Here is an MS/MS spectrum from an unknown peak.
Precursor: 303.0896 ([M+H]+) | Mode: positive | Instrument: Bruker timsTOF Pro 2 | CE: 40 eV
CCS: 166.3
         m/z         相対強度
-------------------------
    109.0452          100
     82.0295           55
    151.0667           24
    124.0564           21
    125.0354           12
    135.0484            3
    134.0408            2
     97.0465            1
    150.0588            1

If [M+H]+ is correct, the neutral compound is 303.0896 - 1.0073 = 302.0823 Da.
Mass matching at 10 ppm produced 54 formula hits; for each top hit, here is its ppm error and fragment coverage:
C11H12F2N4O4 -1.1 ppm, 100%
C14H11FN4O3 +2.7 ppm, 100%
C12H16FN2O4P -2.8 ppm, 100%
C13H16ClFN2O3 -3.4 ppm, 100%
Explained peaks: C14H11FN4O3 ties C11H12F2N4O4. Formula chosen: C14H11FN4O3 (+2.7 ppm, RDBE 11).
Can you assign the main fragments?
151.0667 C8H8FN2+, loss of C6H4N2O3
109.0452 C7H6F+, loss of C7H6N4O3; fluorobenzyl
Cleaved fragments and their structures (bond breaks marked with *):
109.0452 *Cc1cccc(F)c1
Result: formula C14H11FN4O3, SMILES O=c1ccn(Cc2nc(Cc3cccc(F)c3)no2)c(=O)[nH]1
